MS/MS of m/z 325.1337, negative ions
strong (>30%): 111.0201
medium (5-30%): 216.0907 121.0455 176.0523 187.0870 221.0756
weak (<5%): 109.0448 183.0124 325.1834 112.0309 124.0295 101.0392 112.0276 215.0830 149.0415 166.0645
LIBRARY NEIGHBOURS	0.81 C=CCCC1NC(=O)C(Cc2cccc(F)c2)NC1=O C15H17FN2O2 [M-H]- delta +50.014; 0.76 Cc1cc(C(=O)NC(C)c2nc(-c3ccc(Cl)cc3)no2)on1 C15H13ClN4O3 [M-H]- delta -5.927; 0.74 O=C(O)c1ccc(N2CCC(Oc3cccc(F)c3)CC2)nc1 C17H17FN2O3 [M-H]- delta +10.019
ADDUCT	[M-H]-
CANDIDATE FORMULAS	C15H15FN8 (+1.9 ppm), C19H19FN2O2 (-6.4 ppm), C10H21F2N6O2P (-6.7 ppm), C9H20ClFN8O2 (+8.6 ppm), C16H26Cl2F2 (+9.2 ppm); 44 CHNOPSFCl formulas within 10 ppm
FORMULA	C19H19FN2O2
SMILES	O=C1NC(Cc2cccc(F)c2)C(=O)NC1CCc1ccccc1
INSTRUMENT	Bruker timsTOF Pro 2
COLLISION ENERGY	40 eV
CCS	179.2
